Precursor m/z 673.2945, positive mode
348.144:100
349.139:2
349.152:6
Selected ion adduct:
[2M+Na]+
What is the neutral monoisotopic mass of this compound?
325.1539
Deduce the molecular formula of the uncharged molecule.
C17H19N5O2
MS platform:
Bruker timsTOF Pro 2
Energy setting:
20 eV
Collision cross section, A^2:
245.9
